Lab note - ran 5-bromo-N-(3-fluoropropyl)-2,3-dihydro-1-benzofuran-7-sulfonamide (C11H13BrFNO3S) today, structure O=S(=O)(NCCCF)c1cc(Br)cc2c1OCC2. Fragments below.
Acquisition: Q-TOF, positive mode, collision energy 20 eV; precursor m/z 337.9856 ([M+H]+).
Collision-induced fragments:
118.042	3	C8H6O+
168.965	6
196.960	50	C8H6BrO+
212.955	5
260.922	100	C8H6BrO3S+
337.987	16	C11H14BrFNO3S+
